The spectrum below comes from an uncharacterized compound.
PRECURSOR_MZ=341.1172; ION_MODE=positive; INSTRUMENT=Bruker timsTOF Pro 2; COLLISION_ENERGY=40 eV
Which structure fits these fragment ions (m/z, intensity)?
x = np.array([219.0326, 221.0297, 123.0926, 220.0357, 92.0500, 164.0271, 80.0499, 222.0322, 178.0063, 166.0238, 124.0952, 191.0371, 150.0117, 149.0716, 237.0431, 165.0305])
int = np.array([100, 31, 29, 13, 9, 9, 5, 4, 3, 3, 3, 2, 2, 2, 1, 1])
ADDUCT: [M+H]+
FORMULA: C18H17ClN4O
SMILES: Cc1[nH]c(-c2cccc(Cl)c2)nc1C(=O)N(C)Cc1ccccn1
